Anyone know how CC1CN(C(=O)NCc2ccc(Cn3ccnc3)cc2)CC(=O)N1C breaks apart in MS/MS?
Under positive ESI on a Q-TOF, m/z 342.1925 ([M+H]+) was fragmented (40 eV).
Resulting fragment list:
Ion m/z|relative abundance|assignment
91.0551|100|C7H7+
127.0872|12|C6H11N2O+
159.0928|3|C10H11N2+
171.0925|12|C11H11N2+
CCS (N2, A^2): 189.8
